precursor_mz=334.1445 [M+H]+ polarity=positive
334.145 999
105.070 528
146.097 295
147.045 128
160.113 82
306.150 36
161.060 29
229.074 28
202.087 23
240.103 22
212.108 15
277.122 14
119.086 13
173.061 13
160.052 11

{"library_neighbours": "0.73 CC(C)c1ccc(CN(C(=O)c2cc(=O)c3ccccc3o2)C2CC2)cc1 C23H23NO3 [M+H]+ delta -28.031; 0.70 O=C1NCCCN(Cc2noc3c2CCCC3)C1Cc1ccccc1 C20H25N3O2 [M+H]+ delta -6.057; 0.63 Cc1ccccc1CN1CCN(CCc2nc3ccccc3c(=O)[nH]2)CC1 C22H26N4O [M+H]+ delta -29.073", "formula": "C21H19NO3", "fragments": "306.150 C20H20NO2+; 160.113 C11H14N+; 147.045 C9H7O2+; 146.097 C10H12N+; 105.070 C8H9+", "rdbe": "13", "smiles": "Cc1ccc(CN(C(=O)c2cc(=O)c3ccccc3o2)C2CC2)cc1", "name": "N-cyclopropyl-N-[(4-methylphenyl)methyl]-4-oxo-4H-chromene-2-carboxamide", "instrument": "Bruker timsTOF Pro 2", "collision_energy": "20 eV", "ccs": "180.5"}
